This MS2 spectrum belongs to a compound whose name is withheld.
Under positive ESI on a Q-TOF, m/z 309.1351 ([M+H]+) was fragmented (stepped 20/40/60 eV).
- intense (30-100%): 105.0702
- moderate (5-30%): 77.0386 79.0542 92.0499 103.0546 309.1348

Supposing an [M+H]+ ion, M works out to 309.1351 - 1.0073 = 308.1278 Da.
35 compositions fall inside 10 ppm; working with C17H16N4O2 (+1.6 ppm; RDBE 12).
What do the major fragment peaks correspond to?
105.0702 C8H9+, loss of C9H8N4O2
103.0546 C8H7+, loss of C9H10N4O2
92.0499 C6H6N+, loss of C11H11N3O2
79.0542 C6H7+, loss of C11H10N4O2
77.0386 C6H5+, loss of C11H12N4O2; phenyl
Fragment-to-structure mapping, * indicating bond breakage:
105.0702 *CCc1ccccc1
103.0546 *CCc1ccccc1
92.0499 *Cc1cccnc1
79.0542 *c1ccccc1
Note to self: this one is O=C(OCCc1ccccc1)c1cn(Cc2cccnc2)nn1, C17H16N4O2.
